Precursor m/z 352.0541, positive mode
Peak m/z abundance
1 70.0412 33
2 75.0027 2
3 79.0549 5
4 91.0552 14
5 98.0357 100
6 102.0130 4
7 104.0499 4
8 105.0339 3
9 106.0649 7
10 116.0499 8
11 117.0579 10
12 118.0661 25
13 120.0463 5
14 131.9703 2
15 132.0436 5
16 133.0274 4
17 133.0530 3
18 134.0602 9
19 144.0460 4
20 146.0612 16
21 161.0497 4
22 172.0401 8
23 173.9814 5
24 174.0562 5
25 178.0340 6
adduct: [M+H]+
neutral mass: 351.0460
candidate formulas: C13H10F5N3OS (+1.0 ppm), C12H21Cl2F2NS2 (+2.2 ppm), C13H13N5O3S2 (+2.4 ppm), C9H12F2N7O2PS (-3.0 ppm); 127 CHNOPSFCl formulas within 10 ppm
formula: C13H13N5O3S2
fragments: 172.0401 C10H6NO2+; 146.0612 C9H8NO+; 134.0602 C8H8NO+; 118.0661 C8H8N+; 117.0579 C8H7N+; 116.0499 C8H6N+; 106.0649 C7H8N+; 91.0552 C7H7+
smiles: NC(=O)C1CN(C(=O)CSc2nnc(N)s2)c2ccccc2O1
instrument: Bruker timsTOF Pro 2
collision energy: 60 eV
ccs: 173.2
